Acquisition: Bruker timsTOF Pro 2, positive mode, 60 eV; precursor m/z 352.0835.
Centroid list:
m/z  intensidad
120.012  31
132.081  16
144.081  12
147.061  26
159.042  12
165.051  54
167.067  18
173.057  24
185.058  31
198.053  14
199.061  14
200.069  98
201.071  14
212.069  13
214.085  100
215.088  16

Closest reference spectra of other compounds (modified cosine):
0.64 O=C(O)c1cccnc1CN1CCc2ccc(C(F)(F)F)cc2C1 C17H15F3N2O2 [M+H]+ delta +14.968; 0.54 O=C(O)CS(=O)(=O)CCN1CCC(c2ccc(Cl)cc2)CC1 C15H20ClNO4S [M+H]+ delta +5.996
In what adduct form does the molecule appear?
[M+H]+
Based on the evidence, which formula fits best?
C14H16F3NO4S
Which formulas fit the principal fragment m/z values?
214.085 C11H11F3N+; 200.069 C10H9F3N+; 185.058 C10H8F3+; 165.051 C10H7F2+; 120.012 C3H6NO2S+
Can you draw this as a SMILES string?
O=C(O)CS(=O)(=O)CCN1CCc2ccc(C(F)(F)F)cc2C1
